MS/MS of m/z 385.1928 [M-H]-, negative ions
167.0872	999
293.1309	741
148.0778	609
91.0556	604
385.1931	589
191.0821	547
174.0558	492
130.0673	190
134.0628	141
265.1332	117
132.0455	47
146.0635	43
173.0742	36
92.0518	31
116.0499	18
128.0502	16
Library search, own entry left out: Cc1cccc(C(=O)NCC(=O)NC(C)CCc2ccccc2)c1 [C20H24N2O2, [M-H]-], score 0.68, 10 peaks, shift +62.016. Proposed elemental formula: C25H26N2O2. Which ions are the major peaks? 293.1309 C18H17N2O2-, 167.0872 C13H11-, 148.0778 C9H10NO-. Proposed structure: Cc1ccccc1C(=O)NCC(=O)NCCC(c1ccccc1)c1ccccc1. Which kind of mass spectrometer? Bruker timsTOF Pro 2. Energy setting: 40 eV. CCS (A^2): 195.3.
